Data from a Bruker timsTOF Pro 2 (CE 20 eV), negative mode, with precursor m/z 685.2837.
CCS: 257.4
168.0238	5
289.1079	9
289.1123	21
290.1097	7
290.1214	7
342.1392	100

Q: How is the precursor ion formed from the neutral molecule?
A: [2M-H]-
Q: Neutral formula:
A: C17H21N5OS
Q: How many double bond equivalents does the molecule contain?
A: 10
Q: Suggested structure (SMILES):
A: CCc1nnc(SCC(=O)N(CCC#N)c2ccc(C)c(C)c2)[nH]1
